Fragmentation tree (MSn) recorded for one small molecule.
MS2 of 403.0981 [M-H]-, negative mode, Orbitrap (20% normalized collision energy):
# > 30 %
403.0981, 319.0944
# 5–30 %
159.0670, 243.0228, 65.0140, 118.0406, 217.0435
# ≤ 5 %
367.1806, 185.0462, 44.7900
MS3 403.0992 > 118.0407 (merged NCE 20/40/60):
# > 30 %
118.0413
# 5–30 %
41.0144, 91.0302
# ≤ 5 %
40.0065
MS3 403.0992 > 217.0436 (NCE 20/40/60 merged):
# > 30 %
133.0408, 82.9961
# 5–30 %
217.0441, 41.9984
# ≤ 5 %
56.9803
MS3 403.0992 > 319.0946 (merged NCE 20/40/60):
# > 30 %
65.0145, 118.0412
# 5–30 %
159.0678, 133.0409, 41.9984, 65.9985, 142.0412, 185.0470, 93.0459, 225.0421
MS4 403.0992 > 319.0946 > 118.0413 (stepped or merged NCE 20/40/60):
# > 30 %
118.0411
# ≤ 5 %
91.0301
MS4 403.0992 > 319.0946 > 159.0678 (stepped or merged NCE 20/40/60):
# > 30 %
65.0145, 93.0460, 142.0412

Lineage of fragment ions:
C20H15N6O2S- -(C9H6N4O)-> C11H9N2OS-
C20H15N6O2S- -(C4H4S)-> C16H11N6O2- -(C8H4N2O2)-> C8H7N4-
Molecular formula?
C20H16N6O2S
What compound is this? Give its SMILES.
O=C(Nc1cccc(NC(=O)c2cnn(-c3ccccn3)c2N)c1)c1cccs1
